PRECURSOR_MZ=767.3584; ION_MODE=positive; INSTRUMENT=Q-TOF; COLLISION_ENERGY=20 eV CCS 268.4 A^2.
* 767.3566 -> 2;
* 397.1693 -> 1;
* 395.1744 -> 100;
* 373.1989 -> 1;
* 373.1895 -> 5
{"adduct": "[2M+Na]+", "neutral_mass": "372.1838", "formula": "C24H24N2O2"}
